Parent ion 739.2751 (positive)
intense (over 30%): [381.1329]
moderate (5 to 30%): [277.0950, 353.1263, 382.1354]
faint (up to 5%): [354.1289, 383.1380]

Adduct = [2M+Na]+
Neutral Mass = 358.1430
Formula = C21H18N4O2
Rdbe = 15
Groups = amide; benzene ring
Smiles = O=C(CCn1nnc2ccccc2c1=O)NCc1ccc2ccccc2c1
Instrument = Bruker timsTOF Pro 2
Collision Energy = 40 eV
Ccs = 252.0
